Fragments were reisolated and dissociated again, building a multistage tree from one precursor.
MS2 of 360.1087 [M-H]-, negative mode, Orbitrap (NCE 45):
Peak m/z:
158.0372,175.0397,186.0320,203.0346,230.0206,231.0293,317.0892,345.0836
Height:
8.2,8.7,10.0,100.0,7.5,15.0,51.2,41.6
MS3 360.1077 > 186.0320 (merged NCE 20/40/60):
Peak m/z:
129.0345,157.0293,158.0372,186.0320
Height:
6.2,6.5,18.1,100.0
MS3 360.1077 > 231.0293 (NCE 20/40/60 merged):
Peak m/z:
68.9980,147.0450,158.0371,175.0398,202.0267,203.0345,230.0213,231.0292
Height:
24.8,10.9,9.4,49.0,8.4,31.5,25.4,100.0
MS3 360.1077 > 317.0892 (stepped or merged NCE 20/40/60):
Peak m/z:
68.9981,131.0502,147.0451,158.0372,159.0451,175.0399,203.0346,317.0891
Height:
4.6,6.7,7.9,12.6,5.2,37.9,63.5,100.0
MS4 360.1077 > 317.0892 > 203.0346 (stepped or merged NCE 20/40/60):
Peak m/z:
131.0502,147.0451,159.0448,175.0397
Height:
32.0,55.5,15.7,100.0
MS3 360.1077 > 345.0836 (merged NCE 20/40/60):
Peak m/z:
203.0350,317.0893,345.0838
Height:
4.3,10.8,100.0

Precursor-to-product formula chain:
C18H18NO7- -(C7H12NO4)-> C11H6O3-
C18H18NO7- -(C6H11NO2)-> C12H7O5-
C18H18NO7- -(C2H3O)-> C16H15NO6- -(C5H8NO2)-> C11H7O4-
C18H18NO7- -(CH3)-> C17H15NO7-
FORMULA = C18H19NO7
NAME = 7-Hydroxy-6-methoxy-4-methyl-3-(2-morpholino-2-oxoethyl)-2-oxo-2H-chromene-8-carbaldehyde
SMILES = COc1cc2c(C)c(CC(=O)N3CCOCC3)c(=O)oc2c(C=O)c1O
